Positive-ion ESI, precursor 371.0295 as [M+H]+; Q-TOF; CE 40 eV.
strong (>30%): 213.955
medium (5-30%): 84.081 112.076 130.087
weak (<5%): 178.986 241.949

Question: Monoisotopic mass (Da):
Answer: 370.0213
Question: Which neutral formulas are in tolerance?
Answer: C15H6F4N2O5 (+2.5 ppm), C15H15ClN2O3S2 (+2.6 ppm), C15H9F3N2O4S (-3.5 ppm), C10H13ClF2N6OS2 (-7.2 ppm), C20H7ClN4O2 (-9.5 ppm); 198 CHNOPSFCl formulas within 10 ppm
Question: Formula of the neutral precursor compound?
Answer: C15H15ClN2O3S2
Question: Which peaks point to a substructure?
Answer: 84.081 = tetrahydropyridinium (piperidine type)
Question: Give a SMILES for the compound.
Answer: n1c(CC(=O)N2CCC(C(=O)O)CC2)csc1-c1ccc(Cl)s1
